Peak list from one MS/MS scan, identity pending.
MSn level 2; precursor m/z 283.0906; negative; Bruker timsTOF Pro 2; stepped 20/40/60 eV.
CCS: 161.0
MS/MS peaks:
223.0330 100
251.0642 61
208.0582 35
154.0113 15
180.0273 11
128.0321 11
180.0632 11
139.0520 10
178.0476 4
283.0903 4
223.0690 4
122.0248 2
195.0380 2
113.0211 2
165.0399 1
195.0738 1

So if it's [M-H]-, the molecule itself is 283.0906 + 1.0073 = 284.0979 Da.
Considering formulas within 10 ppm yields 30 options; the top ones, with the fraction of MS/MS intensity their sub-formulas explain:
C8H20N4O3S2 +0.7 ppm, 96%
C13H14F2N2O3 +2.2 ppm, 100%
C9H21N2O4PS +6.7 ppm, 99%
C8H17FN4O4S +8.5 ppm, 99%
Chosen: C13H14F2N2O3. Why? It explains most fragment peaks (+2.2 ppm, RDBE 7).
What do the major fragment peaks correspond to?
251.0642 C12H9F2N2O2-, loss of methanol (CH4O)
223.0330 C10H5F2N2O2-, loss of C3H8O
208.0582 C11H8F2NO-, loss of C2H5NO2
180.0632 C10H8F2N-, loss of C3H5NO3
180.0273 C9H4F2NO-, loss of C4H9NO2
154.0113 C7H2F2NO-, loss of C6H11NO2
128.0321 C6H4F2N-, loss of C7H9NO3
Spectrum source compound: O=C(OC)N1CCCC1C(=O)Nc1ccc(F)c(F)c1, C13H14F2N2O3.
